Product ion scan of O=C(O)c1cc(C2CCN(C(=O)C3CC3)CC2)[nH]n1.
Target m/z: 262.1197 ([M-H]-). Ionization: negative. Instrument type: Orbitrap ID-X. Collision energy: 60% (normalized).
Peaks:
40.019: 1.00 "C2H2N-"
41.998: 0.37 "CNO-"
65.014: 0.19 "C3HN2-"
80.050: 0.49 "C5H6N-"
84.045: 0.55 "C4H6NO-"
98.061: 0.37 "C5H8NO-"
110.061: 0.12 "C6H8NO-"
